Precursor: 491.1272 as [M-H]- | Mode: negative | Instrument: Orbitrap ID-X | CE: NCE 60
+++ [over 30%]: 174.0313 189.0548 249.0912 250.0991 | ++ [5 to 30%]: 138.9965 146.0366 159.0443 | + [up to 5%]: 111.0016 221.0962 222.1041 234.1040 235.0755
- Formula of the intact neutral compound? C26H24N2O6S
- 2D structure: COC(=O)c1sc(N2C(=O)C(=O)C(=C(O)c3ccc(OC)c(C)c3)C2c2ccc(C)cc2)nc1C
